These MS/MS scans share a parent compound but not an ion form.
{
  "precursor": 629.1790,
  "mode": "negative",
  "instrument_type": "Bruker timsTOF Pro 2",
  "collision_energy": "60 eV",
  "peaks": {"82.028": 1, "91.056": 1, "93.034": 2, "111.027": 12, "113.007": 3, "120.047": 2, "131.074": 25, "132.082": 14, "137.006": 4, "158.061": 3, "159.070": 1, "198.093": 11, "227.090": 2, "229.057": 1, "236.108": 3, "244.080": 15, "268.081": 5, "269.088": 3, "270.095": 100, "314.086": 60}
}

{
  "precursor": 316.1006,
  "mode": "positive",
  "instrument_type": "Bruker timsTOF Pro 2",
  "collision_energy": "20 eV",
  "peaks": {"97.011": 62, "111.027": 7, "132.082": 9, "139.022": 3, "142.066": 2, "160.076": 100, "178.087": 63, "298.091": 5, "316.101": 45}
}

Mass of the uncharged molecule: 315.0931 from 629.1790 as [2M-H]-, 315.0933 from 316.1006 as [M+H]+.
1. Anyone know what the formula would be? C17H17NO3S
2. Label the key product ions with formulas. from the [2M-H]- precursor, 314.086 C17H16NO3S-; 270.095 C16H16NOS-; 244.080 C14H14NOS-; 132.082 C9H10N-; 131.074 C9H9N-
3. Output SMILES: O=C(CCc1cccs1)Nc1ccc(C2CC2C(=O)O)cc1
